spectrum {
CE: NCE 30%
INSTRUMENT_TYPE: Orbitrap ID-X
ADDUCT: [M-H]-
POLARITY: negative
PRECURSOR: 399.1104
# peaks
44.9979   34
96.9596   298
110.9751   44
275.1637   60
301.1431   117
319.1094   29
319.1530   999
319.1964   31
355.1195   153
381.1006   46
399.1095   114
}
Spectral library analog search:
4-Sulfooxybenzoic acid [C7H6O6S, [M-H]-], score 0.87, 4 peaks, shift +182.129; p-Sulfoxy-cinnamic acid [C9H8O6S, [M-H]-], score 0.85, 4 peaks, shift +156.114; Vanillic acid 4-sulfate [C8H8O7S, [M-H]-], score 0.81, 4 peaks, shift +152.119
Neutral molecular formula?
C18H24O8S
Major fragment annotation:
355.1195 C17H23O6S-; 319.1530 C18H23O5-; 301.1431 C18H21O4-; 275.1637 C17H23O3-; 96.9596 HO4S-
Identify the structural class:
Organic acids and derivatives > Organic sulfuric acids and derivatives
Molecular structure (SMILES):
CC1CCCC(O)CCCC=Cc2cc(OS(=O)(=O)O)cc(O)c2C(=O)O1
